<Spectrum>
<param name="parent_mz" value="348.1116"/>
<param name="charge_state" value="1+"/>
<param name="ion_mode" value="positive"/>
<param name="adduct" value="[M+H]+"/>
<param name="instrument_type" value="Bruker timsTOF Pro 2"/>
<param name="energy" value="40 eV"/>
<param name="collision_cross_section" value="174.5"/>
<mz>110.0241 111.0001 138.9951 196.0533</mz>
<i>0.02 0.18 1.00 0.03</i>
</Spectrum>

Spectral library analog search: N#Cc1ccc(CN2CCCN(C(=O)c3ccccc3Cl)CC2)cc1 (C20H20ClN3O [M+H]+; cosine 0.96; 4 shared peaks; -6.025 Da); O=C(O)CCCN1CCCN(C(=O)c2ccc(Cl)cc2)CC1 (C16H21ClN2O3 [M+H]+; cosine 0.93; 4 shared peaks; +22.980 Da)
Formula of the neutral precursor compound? C17H18ClN3O3
Key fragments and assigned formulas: 138.9951 C7H4ClO+, 111.0001 C6H4Cl+
Enter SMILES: c1cc(Cl)ccc1C(=O)N1CCCN(C(=O)Cc2ccon2)CC1
